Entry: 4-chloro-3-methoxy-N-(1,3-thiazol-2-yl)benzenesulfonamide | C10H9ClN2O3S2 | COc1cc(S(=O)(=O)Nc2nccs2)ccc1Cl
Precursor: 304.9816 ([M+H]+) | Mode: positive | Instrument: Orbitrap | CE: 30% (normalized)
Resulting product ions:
{"ms2": [[99.0010,26,"C3H3N2S+"],[100.0088,539,"C3H4N2S+"],[157.0049,244],[159.0205,53],[162.9628,60,"C3H3N2O2S2+"],[169.0161,318],[188.9769,110,"C7H6ClO2S+"],[204.9719,1000,"C7H6ClO3S+"],[239.0038,22],[304.9813,363,"C10H10ClN2O3S2+"]]}
